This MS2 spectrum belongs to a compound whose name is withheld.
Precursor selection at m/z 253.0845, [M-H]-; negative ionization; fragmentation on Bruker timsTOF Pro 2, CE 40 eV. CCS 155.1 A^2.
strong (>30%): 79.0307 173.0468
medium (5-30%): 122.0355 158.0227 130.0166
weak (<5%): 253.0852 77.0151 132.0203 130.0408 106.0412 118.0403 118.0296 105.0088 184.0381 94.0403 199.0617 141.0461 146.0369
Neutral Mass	254.0916
Precursor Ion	C12H9N6O-
Fragments	173.0468 C8H5N4O-; 158.0227 C7H2N4O-; 122.0355 C5H4N3O-; 79.0307 C4H3N2-; 77.0151 C4HN2-
Formula	C12H10N6O
Rdbe	11
Groups	amide, pyridine, pyrimidine
Name	N-{2-methyl-[1,2,4]triazolo[1,5-a]pyridin-6-yl}pyrimidine-5-carboxamide
Smiles	Cc1nc2ccc(NC(=O)c3cncnc3)cn2n1
